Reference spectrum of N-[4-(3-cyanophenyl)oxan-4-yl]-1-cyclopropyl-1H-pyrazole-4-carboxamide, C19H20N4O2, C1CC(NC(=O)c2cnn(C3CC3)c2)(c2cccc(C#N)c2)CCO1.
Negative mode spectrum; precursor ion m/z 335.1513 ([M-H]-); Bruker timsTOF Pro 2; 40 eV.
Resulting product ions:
+++ (over 30%): 102.035 [C7H4N-]; 107.062 [C6H7N2-]
++ (5 to 30%): 65.015 [C3HN2-]; 183.055; 202.096; 227.083 [C13H11N2O2-]; 277.107; 335.151 [C19H19N4O2-]
+ (up to 5%): 118.032 [C7H4NO-]; 161.073 [C9H9N2O-]; 162.067 [C8H8N3O-]; 169.042 [C10H5N2O-]
CCS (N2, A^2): 188.1
